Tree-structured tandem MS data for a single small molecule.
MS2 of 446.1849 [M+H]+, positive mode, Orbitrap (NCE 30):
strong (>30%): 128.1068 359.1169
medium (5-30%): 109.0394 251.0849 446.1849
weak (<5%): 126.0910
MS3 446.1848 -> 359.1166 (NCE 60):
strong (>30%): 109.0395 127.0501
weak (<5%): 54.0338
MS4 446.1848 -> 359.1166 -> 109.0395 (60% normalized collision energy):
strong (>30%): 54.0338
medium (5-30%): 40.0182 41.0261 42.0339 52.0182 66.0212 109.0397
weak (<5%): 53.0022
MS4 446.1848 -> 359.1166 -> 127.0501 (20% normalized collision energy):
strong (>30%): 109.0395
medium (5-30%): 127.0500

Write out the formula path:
C21H28N5O4S+ -(C4H9NO)-> C17H19N4O3S+ -(C12H14N2O2S)-> C5H5N2O+
{"formula": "C21H27N5O4S", "smiles": "COc1ccc(OC)c2sc(N(CCCN3CCOCC3)C(=O)c3ccn(C)n3)nc12"}
